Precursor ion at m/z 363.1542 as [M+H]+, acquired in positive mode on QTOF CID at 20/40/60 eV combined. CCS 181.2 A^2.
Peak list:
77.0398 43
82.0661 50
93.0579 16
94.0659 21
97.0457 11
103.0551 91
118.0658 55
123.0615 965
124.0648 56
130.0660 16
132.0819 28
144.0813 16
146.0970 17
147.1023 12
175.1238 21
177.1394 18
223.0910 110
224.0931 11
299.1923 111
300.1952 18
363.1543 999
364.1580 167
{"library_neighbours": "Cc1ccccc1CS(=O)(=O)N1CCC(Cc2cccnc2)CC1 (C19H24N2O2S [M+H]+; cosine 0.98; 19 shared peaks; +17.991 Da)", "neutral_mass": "362.1464", "candidate_formulas": "C19H23FN2O2S (+1.4 ppm), C13H26Cl2F2N4O (+4.8 ppm), C11H24F2N4O5S (+9.3 ppm); 94 CHNOPSFCl formulas within 10 ppm", "formula": "C19H23FN2O2S", "groups": "sulfonamide, benzene ring, pyridine, piperidine, aryl fluoride", "smiles": "Cc1ccc(CS(=O)(=O)N2CCC(Cc3cccnc3)CC2)c(F)c1"}
